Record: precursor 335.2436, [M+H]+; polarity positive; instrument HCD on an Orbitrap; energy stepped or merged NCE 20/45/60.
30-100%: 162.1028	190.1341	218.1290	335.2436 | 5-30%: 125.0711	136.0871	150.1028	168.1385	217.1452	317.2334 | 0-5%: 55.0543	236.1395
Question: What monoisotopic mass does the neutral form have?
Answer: 334.2369
Question: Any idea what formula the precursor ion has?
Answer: C18H31N4O2+
Question: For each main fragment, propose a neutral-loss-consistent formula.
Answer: 317.2334 C18H29N4O+; 218.1290 C12H16N3O+; 217.1452 C12H17N4+; 190.1341 C11H16N3+; 168.1385 C10H18NO+; 162.1028 C9H12N3+; 136.0871 C7H10N3+; 125.0711 C6H9N2O+
Question: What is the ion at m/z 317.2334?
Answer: C18H29N4O+
Question: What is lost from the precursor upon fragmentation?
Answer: H2O (water) to 317.2334
Question: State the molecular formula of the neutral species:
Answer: C18H30N4O2
Question: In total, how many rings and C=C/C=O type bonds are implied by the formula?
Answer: 6
Question: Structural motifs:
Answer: amide; alcohol; aniline nitrogen; piperidine; pyrimidine
Question: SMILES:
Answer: CCC(C)C(CO)NC(=O)C1CCCN(c2nc(C)cc(C)n2)C1
